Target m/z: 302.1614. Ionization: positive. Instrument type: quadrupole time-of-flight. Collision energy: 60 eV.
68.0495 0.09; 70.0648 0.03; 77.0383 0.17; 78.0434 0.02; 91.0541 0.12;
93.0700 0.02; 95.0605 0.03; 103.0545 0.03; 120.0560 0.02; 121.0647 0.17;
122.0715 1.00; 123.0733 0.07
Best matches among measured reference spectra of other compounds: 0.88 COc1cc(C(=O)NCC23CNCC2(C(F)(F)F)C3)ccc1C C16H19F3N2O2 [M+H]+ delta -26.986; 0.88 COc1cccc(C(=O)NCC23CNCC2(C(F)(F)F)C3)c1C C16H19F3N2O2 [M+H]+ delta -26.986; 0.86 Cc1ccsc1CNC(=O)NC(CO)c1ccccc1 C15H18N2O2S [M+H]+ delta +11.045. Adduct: [M+H]+. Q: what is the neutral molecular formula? C15H19N5O2. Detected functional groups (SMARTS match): alcohol; urea; benzene ring. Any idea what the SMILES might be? O=C(NCc1cccc(CO)c1)NC1CCCn2ncnc21.
